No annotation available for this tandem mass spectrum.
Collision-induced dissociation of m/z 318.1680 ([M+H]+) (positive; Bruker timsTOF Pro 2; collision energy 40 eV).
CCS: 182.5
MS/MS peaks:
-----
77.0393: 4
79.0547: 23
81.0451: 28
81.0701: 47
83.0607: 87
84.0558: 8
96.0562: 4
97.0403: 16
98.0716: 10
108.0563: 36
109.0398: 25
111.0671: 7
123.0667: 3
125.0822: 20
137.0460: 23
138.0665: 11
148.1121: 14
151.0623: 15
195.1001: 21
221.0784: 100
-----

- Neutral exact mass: 317.1600
- Note: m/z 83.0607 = C4H7N2+
- What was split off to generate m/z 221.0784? C6H11N
- Predicted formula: C14H19N7O2
- Calculate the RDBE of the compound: 9
- Structure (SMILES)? Cc1nc(Cn2nnc(NC(=O)NC3CC=CCC3)c2C)no1
- Known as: 1-(cyclohex-3-en-1-yl)-3-{5-methyl-1-[(5-methyl-1,2,4-oxadiazol-3-yl)methyl]-1H-1,2,3-triazol-4-yl}urea
